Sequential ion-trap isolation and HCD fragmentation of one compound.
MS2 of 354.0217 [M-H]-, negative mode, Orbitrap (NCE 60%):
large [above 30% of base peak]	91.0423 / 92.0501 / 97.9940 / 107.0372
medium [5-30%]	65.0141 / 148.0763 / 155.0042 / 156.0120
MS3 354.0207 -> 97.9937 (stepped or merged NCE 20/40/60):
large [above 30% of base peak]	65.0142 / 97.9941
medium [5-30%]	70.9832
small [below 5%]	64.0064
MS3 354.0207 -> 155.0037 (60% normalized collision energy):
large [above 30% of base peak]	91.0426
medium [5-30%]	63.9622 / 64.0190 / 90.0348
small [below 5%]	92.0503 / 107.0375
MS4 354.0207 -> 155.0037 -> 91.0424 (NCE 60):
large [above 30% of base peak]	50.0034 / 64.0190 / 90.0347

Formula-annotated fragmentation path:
C13H12N3O5S2- -(C10H10NO5S)-> C3H2N2S-
C13H12N3O5S2- -(C7H7N2O3S)-> C6H5NO2S- -(O2S)-> C6H5N-
formula	C13H13N3O5S2
smiles	C(=O)(O)CCC(=O)Nc1ccc(S(=O)(=O)Nc2nccs2)cc1
name	succinylsulfathiazole
